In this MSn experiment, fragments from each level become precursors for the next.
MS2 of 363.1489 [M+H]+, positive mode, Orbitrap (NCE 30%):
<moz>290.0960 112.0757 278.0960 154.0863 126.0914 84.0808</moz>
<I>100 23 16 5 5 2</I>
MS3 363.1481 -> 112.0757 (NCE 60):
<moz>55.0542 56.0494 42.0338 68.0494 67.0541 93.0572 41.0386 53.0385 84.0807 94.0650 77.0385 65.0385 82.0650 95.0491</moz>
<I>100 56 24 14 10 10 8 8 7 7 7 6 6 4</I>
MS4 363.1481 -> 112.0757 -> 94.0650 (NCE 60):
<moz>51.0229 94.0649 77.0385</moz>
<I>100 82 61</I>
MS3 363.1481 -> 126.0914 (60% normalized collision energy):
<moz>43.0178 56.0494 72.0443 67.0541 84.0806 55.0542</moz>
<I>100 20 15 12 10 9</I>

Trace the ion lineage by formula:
C17H23N4O3S+ -(C11H13N3O2S)-> C6H10NO+ -(H2O)-> C6H8N+
C17H23N4O3S+ -(C10H11N3O2S)-> C7H12NO+
formula	C17H22N4O3S
smiles	C1(c2nc(-c3ccc(CNC(=O)CC)s3)no2)CCN(C(C)=O)CC1
name	N-({5-[5-(1-ACETYLPIPERIDIN-4-YL)-1,2,4-OXADIAZOL-3-YL]THIOPHEN-2-YL}METHYL)PROPANAMIDE
